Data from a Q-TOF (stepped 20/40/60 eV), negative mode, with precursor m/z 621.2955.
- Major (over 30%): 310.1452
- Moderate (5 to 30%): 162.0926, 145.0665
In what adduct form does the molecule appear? [2M-H]-
What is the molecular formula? C19H21NO3
Structural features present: carboxylic acid; amide; benzene ring
Inferred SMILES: Cc1ccccc1CCC(=O)NCC(C(=O)O)c1ccccc1
What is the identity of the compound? 3-[3-(2-methylphenyl)propanamido]-2-phenylpropanoic acid
